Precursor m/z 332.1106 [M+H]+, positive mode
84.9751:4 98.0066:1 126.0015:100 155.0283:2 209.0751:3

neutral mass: 331.1024
formula: C13H21N3O3S2
precursor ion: C13H22N3O3S2+
fragments: 209.0751 C10H13N2OS+, 126.0015 C5H4NOS+
smiles: CCS(=O)(=O)N(C)C1CCN(C(=O)c2csnc2C)CC1
name: N-methyl-N-[1-(3-methyl-1,2-thiazole-4-carbonyl)piperidin-4-yl]ethane-1-sulfonamide
instrument: Bruker timsTOF Pro 2
collision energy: 40 eV
ccs: 171.7
